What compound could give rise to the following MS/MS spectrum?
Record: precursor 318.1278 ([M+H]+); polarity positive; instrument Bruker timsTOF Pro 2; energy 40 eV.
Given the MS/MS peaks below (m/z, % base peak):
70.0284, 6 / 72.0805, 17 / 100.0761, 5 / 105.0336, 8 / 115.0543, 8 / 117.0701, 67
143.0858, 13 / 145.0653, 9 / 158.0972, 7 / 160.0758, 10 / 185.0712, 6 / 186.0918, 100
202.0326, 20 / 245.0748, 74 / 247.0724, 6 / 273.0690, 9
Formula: C16H19N3O2S
Smiles: Cc1c(-c2ccccc2)[nH]c(SC(C)C(=O)N(C)C)nc1=O
